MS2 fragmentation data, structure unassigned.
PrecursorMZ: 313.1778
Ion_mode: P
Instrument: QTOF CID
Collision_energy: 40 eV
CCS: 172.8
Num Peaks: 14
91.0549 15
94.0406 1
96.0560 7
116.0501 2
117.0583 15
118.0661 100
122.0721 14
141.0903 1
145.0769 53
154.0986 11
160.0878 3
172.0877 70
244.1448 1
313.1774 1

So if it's [M+H]+, the molecule itself is 313.1778 - 1.0073 = 312.1705 Da.
Within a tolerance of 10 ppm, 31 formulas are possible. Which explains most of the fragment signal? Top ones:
C13H21FN6O2 -1.5 ppm, 76%
C16H20N6O +2.1 ppm, 100%
C14H25N4O2P -3.2 ppm, 76%
C13H24N6OS -8.7 ppm, 76%
Consensus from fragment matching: C16H20N6O (+2.1 ppm error, RDBE 10).
Explained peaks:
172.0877 C10H10N3+, loss of C6H11N3O
154.0986 C7H12N3O+, loss of C9H9N3
122.0721 C6H8N3+, loss of C10H13N3O
118.0661 C8H8N+, loss of C8H13N5O
117.0583 C8H7N+, loss of C8H14N5O
96.0560 C4H6N3+, loss of C12H15N3O
91.0549 C7H7+, loss of C9H14N6O; benzyl/tropylium
Putative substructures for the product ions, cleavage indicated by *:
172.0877 *Cc1ccc(-n2cncn2)c(C)c1
154.0986 *CNc1ccn(CCOC)n1
122.0721 *CCn1ccc(NC*)n1
118.0661 *NCc1ccc(*)c(C)c1
Solution: 1-(2-methoxyethyl)-N-{[3-methyl-4-(1H-1,2,4-triazol-1-yl)phenyl]methyl}-1H-pyrazol-3-amine (C16H20N6O), SMILES COCCn1ccc(NCc2ccc(-n3cncn3)c(C)c2)n1.
